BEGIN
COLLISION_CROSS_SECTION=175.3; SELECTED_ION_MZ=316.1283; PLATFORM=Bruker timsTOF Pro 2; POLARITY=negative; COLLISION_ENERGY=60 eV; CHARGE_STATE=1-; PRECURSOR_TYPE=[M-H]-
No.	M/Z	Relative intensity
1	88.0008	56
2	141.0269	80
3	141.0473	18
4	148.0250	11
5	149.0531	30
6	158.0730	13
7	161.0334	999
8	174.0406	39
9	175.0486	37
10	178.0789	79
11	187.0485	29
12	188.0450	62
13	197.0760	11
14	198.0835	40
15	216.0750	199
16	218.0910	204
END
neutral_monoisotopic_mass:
317.1351
Any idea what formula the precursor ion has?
C14H17F3N3O2-
Which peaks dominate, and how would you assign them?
218.0910 C9H11F3N3-; 216.0750 C9H9F3N3-; 178.0789 C9H9FN3-; 161.0334 C6H4F3N2-; 141.0269 C6H3F2N2-
The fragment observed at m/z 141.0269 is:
C6H3F2N2-
Anyone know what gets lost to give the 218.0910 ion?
C5H6O2
Which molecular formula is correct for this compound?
C14H18F3N3O2
Ring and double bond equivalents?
6
Functional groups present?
carbamate; piperidine; imidazole; trifluoromethyl
Top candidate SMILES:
O=C(OCC1CC1)N1CCC(c2ncc(C(F)(F)F)[nH]2)CC1
